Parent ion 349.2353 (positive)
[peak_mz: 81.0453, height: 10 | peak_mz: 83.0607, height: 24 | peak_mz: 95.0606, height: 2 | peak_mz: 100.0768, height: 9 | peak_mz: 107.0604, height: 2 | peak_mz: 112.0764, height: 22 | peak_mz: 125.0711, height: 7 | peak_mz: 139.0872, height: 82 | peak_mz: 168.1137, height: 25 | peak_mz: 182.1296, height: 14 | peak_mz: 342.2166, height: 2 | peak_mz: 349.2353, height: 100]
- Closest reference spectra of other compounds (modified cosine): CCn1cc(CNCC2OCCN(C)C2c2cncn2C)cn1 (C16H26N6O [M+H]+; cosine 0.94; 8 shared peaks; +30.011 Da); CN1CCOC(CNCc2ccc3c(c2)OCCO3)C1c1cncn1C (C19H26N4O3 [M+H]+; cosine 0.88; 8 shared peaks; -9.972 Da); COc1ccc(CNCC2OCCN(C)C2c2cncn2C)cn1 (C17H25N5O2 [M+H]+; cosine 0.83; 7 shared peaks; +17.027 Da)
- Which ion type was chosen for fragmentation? [M+H]+
- Identify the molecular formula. C17H28N6O2
- Top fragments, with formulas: 182.1296 C9H16N3O+, 168.1137 C8H14N3O+, 139.0872 C7H11N2O+, 112.0764 C6H10NO+, 83.0607 C4H7N2+
- Rings/DBs: 7
- Write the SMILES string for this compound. COCCn1cc(CNCC2OCCN(C)C2c2cncn2C)cn1
- Which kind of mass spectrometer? Bruker timsTOF Pro 2
- Collision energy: 20/40/60 eV combined
- Collision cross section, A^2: 174.1
